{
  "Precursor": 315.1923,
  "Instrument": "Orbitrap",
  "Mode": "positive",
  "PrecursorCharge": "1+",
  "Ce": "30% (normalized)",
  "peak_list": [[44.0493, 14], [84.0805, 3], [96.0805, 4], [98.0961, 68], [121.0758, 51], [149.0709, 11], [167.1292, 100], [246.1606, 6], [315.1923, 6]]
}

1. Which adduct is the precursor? [M+H]+
2. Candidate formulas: C16H30N2S2 (-0.1 ppm), C16H22N6O (-1.5 ppm), C18H25F3O (-2.3 ppm); 10 CHNOPSFCl formulas within 5 ppm
3. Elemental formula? C16H22N6O
4. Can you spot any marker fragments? 84.0805 = tetrahydropyridinium (piperidine type)
5. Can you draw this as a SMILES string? O=C(C1CCc2cn[nH]c2C1)N1CCCC(Cn2ccnn2)C1
